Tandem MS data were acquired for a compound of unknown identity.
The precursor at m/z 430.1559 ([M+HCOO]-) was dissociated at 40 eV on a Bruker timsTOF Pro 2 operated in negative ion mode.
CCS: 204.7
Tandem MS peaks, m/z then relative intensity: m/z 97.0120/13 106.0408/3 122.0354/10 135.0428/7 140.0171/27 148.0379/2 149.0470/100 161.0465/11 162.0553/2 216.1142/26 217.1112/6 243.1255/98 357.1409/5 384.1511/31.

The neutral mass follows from [M+HCOO]- as 430.1559 - 44.9982 = 385.1577 Da.
Formula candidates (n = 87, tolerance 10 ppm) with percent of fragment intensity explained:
C17H17F2N9 +0.5 ppm, 100%
C19H23N5O2S +1.2 ppm, 100%
C14H18F3N9O -2.5 ppm, 100%
On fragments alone C19H23N5O2S and C17H17F2N9 are a draw. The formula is C19H23N5O2S (+1.2 ppm, RDBE 11).
Explaining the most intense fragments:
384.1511 C19H22N5O2S-, loss of formic acid from the adduct (CH2O2)
243.1255 C13H15N4O-, loss of C7H9NO3S
216.1142 C12H14N3O-, loss of C8H10N2O3S
161.0465 C7H5N4O-, loss of C13H19NO3S
149.0470 C6H5N4O-, loss of C14H19NO3S
140.0171 C6H6NOS-, loss of C14H18N4O3
97.0120 C5H5S-, loss of C15H19N5O4
Bond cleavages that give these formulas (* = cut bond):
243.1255 *C(C)C1CCN(c2ncnc3onc(C)c23)CC1
149.0470 *N(*)c1ncnc2onc(C)c12
140.0171 *NC(=O)c1cscc1C
97.0120 *c1cscc1C
With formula C19H23N5O2S, the structure that explains the spectrum is Cc1cscc1C(=O)NC(C)C1CCN(c2ncnc3onc(C)c23)CC1.
